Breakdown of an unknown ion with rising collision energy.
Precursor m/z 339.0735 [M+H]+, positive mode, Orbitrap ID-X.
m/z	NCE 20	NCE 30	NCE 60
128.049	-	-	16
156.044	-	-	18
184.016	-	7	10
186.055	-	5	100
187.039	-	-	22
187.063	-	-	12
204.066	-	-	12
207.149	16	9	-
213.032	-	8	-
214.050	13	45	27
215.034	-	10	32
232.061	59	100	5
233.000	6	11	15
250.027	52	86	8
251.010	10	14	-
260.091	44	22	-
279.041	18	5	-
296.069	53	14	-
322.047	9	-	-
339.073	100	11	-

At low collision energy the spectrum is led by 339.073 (C15H16ClN2O5+); at high energy, 186.055 (C11H8NO2+) takes over.
Assigned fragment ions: 296.069 C14H15ClNO4+; 279.041 C14H12ClO4+; 260.091 C14H14NO4+; 251.010 C12H8ClO4+; 250.027 C12H9ClNO3+; 233.000 C12H6ClO3+; 232.061 C12H10NO4+; 215.034 C12H7O4+. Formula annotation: C15H15ClN2O5. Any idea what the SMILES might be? CCOC(=O)C1=C(C)NC(=O)NC1c1cc2c(cc1Cl)OCO2.
